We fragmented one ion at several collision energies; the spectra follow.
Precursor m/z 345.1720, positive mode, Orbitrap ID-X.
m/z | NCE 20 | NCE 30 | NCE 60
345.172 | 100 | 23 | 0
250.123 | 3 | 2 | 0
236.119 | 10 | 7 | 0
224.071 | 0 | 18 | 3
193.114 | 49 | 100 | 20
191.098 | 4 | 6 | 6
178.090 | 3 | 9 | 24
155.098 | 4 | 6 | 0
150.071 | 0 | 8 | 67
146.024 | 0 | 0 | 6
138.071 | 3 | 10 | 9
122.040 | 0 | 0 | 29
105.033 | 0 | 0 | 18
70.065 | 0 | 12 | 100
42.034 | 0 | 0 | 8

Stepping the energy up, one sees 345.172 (C18H22FN4O2+) lose its lead to 70.065 (C4H8N+).
Which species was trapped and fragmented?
[M+H]+
Annotated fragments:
193.114 C11H14FN2+; 178.090 C10H11FN2+; 150.071 C9H9FN+; 122.040 C7H5FN+; 70.065 C4H8N+
Which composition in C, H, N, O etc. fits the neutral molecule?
C18H21FN4O2
Deduced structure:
CC(=NNC(=O)CN1CCN(c2ccc(F)cc2)CC1)c1ccco1
